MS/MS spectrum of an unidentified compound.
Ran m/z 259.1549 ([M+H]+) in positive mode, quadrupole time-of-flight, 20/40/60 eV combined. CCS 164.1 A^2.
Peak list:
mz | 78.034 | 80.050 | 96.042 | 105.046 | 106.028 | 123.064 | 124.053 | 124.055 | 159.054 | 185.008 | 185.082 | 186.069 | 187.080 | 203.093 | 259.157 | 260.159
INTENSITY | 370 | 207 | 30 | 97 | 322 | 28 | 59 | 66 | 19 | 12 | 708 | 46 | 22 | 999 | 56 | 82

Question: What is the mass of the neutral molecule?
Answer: 258.1481
Question: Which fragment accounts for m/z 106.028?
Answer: C6H4NO+
Question: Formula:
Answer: C14H18N4O
Question: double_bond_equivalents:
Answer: 8
Question: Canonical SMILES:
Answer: Cc1cc(NC(=O)c2cccnc2)n(C(C)(C)C)n1
